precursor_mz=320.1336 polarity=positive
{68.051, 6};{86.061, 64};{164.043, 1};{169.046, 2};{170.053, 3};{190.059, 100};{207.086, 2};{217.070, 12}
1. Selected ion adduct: [M+H]+
2. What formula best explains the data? C12H16F3N5O2
3. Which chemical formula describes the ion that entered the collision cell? C12H17F3N5O2+
4. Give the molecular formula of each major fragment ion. 217.070 C8H8F3N4+; 190.059 C7H7F3N3+; 86.061 C4H8NO+; 68.051 C4H6N+
5. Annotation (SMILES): O=C(NCCNc1nccc(C(F)(F)F)n1)C1CC(O)CN1
6. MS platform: Bruker timsTOF Pro 2
7. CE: 40 eV
8. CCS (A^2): 167.5
